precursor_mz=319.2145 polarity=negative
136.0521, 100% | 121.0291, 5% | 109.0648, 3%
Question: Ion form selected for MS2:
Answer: [M-H]-
Question: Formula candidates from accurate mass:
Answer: C17H28N4O2 (+1.7 ppm), C17H36OS2 (+3.2 ppm), C12H29ClN8 (+4.4 ppm), C15H27F3N4 (+9.4 ppm); 12 CHNOPSFCl formulas within 10 ppm
Question: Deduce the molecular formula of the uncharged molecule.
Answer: C17H28N4O2
Question: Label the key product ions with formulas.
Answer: 136.0521 C6H6N3O-; 121.0291 C7H5O2-
Question: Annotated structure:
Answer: CCc1c(NC(=O)C2CCCC(=O)N2C)cnn1C(CC)CC
Question: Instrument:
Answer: Bruker timsTOF Pro 2
Question: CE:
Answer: 60 eV
Question: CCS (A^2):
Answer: 184.5
